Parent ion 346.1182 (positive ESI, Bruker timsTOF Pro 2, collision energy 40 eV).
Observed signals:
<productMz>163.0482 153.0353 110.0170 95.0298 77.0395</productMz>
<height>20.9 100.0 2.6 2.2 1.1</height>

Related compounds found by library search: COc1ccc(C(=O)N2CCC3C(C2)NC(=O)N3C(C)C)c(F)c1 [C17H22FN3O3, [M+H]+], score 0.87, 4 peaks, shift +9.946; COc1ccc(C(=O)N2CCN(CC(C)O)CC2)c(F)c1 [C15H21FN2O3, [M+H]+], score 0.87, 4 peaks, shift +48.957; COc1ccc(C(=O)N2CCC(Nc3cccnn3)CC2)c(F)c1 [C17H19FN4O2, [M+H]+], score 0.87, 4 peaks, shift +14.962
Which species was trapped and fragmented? [M+H]+
exact_mass_neutral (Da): 345.1100
Top-ranked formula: C15H15F4N3O2
Substructure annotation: amide, methoxy, benzene ring, imidazole, trifluoromethyl, aryl fluoride
Elucidated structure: COc1ccc(C(=O)N(C)Cc2nccn2CC(F)(F)F)c(F)c1
Name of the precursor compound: 2-fluoro-4-methoxy-N-methyl-N-{[1-(2,2,2-trifluoroethyl)-1H-imidazol-2-yl]methyl}benzamide
